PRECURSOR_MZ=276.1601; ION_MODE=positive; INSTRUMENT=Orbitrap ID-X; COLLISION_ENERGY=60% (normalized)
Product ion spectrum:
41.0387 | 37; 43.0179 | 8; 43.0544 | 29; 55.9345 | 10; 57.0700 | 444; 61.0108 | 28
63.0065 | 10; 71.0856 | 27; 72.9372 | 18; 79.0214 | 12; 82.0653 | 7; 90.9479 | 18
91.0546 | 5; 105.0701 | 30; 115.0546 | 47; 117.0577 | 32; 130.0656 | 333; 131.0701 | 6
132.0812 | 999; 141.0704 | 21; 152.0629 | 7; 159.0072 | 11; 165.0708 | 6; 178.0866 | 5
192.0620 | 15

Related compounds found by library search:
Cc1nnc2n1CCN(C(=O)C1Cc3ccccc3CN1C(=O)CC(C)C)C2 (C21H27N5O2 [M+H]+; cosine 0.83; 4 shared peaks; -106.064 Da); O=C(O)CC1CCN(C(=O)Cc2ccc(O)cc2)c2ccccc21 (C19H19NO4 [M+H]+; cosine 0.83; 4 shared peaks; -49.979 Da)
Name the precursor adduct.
[M+H]+
Which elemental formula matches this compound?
C16H21NO3
Proposed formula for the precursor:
C16H22NO3+
Fragment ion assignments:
132.0812 C9H10N+, 130.0656 C9H8N+, 115.0546 C9H7+, 57.0700 C4H9+, 41.0387 C3H5+
Functional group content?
carboxylic acid; amide; benzene ring
Can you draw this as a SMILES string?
CC(C)(C)CC(=O)N1Cc2ccccc2CC1C(=O)O
